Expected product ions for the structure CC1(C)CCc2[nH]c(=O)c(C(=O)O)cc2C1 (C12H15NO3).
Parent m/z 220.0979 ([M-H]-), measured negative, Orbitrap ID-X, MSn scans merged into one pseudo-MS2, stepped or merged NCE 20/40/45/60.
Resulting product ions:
Strong [30-100%] at m/z 176.108 [C11H14NO-].
Medium [5-30%] at m/z 108.045 [C6H6NO-],120.045 [C7H6NO-],158.061 [C10H8NO-],220.098 [C12H14NO3-].
Weak [0-5%] at m/z 40.019,41.998 [CNO-],79.019,160.076 [C10H10NO-].
